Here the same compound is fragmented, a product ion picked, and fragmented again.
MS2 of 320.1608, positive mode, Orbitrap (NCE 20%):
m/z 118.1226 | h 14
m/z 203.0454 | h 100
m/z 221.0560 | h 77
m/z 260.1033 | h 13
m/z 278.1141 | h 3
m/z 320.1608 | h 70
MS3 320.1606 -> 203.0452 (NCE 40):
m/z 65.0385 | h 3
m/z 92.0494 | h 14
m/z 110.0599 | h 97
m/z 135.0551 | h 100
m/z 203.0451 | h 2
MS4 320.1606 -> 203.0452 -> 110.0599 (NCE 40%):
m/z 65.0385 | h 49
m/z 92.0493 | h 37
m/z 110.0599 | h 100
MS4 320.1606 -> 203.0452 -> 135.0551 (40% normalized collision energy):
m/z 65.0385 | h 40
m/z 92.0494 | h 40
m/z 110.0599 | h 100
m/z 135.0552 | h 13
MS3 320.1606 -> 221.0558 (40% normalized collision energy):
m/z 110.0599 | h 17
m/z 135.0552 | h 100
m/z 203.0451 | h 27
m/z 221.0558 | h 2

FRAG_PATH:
C16H22N3O4+ -(C6H15NO)-> C10H7N2O3+ -(C3O2)-> C7H7N2O+
1. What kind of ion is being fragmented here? [M+H]+
2. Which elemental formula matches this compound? C16H21N3O4
3. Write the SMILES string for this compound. Cc1ccn2c(=O)c(C(=O)NCCCOC(C)C)c(O)nc2c1
